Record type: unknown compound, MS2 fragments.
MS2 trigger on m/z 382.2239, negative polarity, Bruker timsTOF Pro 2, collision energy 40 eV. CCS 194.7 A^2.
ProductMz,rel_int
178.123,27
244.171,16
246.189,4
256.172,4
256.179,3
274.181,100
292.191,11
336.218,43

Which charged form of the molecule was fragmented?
[M+HCOO]-
Formula:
C19H31NO4
Resolved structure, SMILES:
O=C(NCC1(OCCO)CCOCC1)C12CC3CC(CC(C3)C1)C2
